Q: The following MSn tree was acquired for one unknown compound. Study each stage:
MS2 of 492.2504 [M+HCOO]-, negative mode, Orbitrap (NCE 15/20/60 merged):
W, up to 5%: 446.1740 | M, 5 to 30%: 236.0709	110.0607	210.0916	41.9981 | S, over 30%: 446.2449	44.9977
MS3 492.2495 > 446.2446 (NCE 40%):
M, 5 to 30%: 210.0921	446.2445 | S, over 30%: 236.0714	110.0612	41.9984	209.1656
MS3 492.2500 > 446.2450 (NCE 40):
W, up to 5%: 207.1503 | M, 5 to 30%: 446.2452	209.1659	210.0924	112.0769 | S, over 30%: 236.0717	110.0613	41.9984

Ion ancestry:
C28H34N3O5- -(CH2O2)-> C27H32N3O3-
C28H34N3O5- -(CH2O2)-> C27H32N3O3-
Question: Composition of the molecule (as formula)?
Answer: C27H33N3O3
Question: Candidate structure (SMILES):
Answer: CC1CCN(C(=O)C2CCN(C(=O)Nc3cccc(-c4ccc5c(c4)CCO5)c3)CC2)CC1
